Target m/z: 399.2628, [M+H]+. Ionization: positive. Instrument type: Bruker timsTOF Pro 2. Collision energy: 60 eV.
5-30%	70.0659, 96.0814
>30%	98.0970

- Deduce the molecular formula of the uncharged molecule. C20H30N8O
- Identify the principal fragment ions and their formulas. 98.0970 C6H12N+, 96.0814 C6H10N+, 70.0659 C4H8N+
- Identify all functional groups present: amide; tertiary amine; piperidine; pyrrolidine
- Structure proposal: C1CCCCN1CCC(=O)NCC1CC2CCC(C1)N2c1nccn2nnnc12
